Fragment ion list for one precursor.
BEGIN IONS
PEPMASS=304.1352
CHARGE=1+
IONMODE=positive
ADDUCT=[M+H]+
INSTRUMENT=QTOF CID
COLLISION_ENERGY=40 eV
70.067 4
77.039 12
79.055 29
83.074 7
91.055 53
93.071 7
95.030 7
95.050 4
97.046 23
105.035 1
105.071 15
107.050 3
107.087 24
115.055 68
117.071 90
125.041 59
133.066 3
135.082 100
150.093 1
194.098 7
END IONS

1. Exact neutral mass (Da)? 303.1271
2. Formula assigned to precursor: C17H19FNO3+
3. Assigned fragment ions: 194.098 C11H13FNO+; 125.041 C7H6FO+; 97.046 C6H6F+; 95.030 C6H4F+; 83.074 C5H9N+; 70.067 C4H8N+
4. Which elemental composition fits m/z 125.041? C7H6FO+
5. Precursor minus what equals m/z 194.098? C6H6O2
6. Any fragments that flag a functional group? 70.067 = pyrrolinium (proline/pyrrolidine immonium)
7. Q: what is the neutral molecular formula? C17H18FNO3
8. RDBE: 9
9. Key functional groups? amide, benzene ring, pyrrolidine, furan, aryl fluoride
10. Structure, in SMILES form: Cc1ccc(C2CCCN2C(=O)COc2ccccc2F)o1
